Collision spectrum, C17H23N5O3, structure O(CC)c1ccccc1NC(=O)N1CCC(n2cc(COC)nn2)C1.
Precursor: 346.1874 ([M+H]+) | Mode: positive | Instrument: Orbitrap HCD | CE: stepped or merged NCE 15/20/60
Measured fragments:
- +++ (> 30 %): 70.065 [C4H8N+],181.097 [C9H13N2O2+]
- ++ (5–30 %): 56.013 [C2H2NO+],68.049 [C4H6N+],71.049,79.054 [C6H7+],94.065 [C6H8N+],96.044 [C5H6NO+],112.039,123.091,233.128 [C13H17N2O2+],346.187 [C17H24N5O3+]
